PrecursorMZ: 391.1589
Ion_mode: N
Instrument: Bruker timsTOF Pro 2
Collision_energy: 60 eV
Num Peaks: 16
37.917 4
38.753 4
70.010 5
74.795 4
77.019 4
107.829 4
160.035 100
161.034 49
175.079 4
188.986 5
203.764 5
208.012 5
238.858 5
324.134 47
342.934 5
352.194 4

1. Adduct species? [M-H]-
2. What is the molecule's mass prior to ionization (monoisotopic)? 392.1660
3. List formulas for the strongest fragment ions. 324.134 C18H18N3O3-
4. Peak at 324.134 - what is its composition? C18H18N3O3-
5. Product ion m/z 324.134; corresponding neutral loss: CH3F2N
6. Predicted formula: C19H22F2N4O3
7. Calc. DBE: 10
8. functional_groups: amide; benzene ring; piperidine; pyrazole
9. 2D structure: NC(=O)CCC1CCCN(C(=O)c2c[nH]nc2-c2cccc(OC(F)F)c2)C1
